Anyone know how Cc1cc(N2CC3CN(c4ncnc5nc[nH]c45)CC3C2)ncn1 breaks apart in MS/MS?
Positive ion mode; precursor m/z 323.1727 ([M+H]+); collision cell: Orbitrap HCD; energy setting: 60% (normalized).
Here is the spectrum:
44.0492   17, 67.0538   8, 79.0538   9, 95.0599   100, 110.0708   7, 121.0504   34, 122.0707   35, 136.0612   16,
136.0864   30, 148.0612   40, 160.0863   13, 162.0770   40, 174.1022   11, 186.0770   42, 187.0846   10, 188.1176   11,
200.0926   15, 214.1084   11, 229.1194   8, 323.1724   48
